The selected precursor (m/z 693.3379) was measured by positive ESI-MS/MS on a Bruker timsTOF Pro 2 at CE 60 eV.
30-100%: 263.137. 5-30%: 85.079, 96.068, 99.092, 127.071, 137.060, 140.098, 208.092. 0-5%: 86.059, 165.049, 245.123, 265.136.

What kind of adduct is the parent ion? [2M+H]+. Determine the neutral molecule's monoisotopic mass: 346.1641. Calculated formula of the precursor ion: C34H45N8O8+. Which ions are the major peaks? 137.060 C8H9O2+; 99.092 C5H11N2+; 96.068 C5H8N2+; 86.059 C4H8NO+. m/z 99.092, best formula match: C5H11N2+. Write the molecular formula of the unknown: C17H22N4O4. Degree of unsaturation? 9. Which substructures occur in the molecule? amide, methoxy, tertiary amine, benzene ring, piperazine. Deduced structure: COc1ccccc1OCC(=O)N1CCN(Cc2noc(C)n2)CC1.
